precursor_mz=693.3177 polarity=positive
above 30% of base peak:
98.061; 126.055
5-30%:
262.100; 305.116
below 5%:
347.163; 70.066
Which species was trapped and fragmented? [2M+H]+
What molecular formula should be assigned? C16H19FN6O2
What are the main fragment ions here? 347.163 C16H20FN6O2+, 126.055 C6H8NO2+, 98.061 C5H8NO+
Structure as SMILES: CC(C)n1nnnc1-c1ccc(NC(=O)CN2CCCC2=O)cc1F
Instrument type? Bruker timsTOF Pro 2
Collision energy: 60 eV
Collision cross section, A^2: 256.3
